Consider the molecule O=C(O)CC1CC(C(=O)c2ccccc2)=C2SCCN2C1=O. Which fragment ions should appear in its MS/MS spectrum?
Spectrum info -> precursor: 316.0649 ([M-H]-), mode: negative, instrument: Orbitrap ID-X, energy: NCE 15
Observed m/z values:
big peaks (above 30% of base peak): 99.0079 [C4H3O3-], 111.0078 [C5H3O3-], 144.0443 [C9H6NO-], 256.0596 [C14H10NO4-]. mid-size peaks (5-30%): 204.0472, 212.0700 [C13H10NO2-], 316.0627 [C16H14NO4S-].
